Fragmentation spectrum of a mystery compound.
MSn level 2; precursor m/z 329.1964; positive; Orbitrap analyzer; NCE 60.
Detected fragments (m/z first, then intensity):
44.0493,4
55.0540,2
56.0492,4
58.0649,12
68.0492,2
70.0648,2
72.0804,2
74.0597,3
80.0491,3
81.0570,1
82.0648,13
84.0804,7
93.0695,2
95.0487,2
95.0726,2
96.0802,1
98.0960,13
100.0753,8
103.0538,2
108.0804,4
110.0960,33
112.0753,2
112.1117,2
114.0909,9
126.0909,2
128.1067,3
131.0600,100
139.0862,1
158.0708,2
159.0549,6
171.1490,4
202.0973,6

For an [M+H]+ ion, the uncharged species has mass 329.1964 - 1.0073 = 328.1891 Da.
Note: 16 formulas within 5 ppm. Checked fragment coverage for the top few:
C13H24F4N4O +1.5 ppm, 51%
C11H21FN10O +2.3 ppm, 95%
C18H24N4O2 -2.4 ppm, 100%
C9H26FN8O2P -2.8 ppm, 55%
C11H24N10S -4.5 ppm, 82%
Formula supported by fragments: C18H24N4O2, -2.4 ppm, RDBE 9.
Candidate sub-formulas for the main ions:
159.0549 C9H7N2O+, loss of C9H18N2O
131.0600 C8H7N2+, loss of C10H18N2O2
114.0909 C6H12NO+, loss of C12H13N3O
110.0960 C7H12N+, loss of C11H13N3O2
100.0753 C5H10NO+, loss of C13H15N3O; methylene-morpholinium
98.0960 C6H12N+, loss of C12H13N3O2
84.0804 C5H10N+, loss of C13H15N3O2; tetrahydropyridinium (piperidine type)
82.0648 C5H8N+, loss of C13H17N3O2
58.0649 C3H8N+, loss of C15H17N3O2
Note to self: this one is CCN1CCC2OCCN(C(=O)Cc3ccc4cn[nH]c4c3)C2C1, C18H24N4O2.
Stereochemistry: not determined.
